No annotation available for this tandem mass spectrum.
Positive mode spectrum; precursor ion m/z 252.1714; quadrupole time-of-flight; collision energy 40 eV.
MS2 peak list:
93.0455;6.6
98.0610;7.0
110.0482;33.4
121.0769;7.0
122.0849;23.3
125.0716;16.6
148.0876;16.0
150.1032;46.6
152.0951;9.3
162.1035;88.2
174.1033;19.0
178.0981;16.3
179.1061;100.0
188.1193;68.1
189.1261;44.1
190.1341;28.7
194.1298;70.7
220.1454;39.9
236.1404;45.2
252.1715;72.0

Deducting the [M+H]+ adduct from the precursor gives 252.1714 - 1.0073 = 251.1641 Da.
A 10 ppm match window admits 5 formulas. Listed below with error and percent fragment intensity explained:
C10H22FN3O3 -1.6 ppm, 12%
C13H21N3O2 +3.0 ppm, 87%
C8H22ClN7 +6.4 ppm, 40%
Unlike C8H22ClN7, C13H21N3O2 can explain m/z 220.1454, namely as C12H18N3O+.
With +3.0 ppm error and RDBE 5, C13H21N3O2 fits the fragments better than the alternatives.
Fragment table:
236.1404 C12H18N3O2+, loss of CH4
194.1298 C10H16N3O+, loss of C3H6O
188.1193 C11H14N3+, loss of C2H8O2
162.1035 C9H12N3+, loss of C4H10O2
150.1032 C8H12N3+, loss of C5H10O2
Candidate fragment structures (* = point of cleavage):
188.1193 *C1CN(c2ccnc(C(C)C)n2)CC1*
162.1035 *CN(C*)c1ccnc(C(C)C)n1
Note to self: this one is COC1CN(c2ccnc(C(C)C)n2)CC1OC, C13H21N3O2.
